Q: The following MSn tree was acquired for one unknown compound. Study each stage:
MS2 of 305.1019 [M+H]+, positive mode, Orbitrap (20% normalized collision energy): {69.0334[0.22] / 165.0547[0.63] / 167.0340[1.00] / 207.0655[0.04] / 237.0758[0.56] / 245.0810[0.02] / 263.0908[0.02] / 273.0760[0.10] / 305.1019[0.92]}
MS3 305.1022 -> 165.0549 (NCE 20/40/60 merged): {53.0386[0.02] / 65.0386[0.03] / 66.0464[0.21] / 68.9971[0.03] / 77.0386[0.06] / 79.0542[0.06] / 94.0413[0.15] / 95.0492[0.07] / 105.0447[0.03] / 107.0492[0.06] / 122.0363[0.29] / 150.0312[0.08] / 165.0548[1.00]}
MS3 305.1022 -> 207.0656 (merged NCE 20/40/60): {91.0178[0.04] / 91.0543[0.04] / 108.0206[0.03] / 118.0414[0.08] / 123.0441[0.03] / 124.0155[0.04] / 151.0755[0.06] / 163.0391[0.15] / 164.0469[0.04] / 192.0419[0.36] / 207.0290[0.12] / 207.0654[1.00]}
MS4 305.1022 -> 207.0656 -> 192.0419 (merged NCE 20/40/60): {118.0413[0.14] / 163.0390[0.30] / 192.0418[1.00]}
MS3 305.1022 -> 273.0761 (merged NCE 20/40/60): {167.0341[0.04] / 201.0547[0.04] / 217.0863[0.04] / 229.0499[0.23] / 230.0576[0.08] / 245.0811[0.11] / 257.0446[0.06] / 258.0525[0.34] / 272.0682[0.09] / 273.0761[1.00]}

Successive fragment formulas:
C16H17O6+ -(C7H8O3)-> C9H9O3+
C16H17O6+ -(C5H6O2)-> C11H11O4+ -(CH3)-> C10H8O4+
C16H17O6+ -(CH4O)-> C15H13O5+
Question: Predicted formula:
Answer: C16H16O6
Question: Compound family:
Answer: Benzofurans
Question: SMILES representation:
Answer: COC1=CC(=O)CC(C)C12Oc1cc(OC)cc(O)c1C2=O
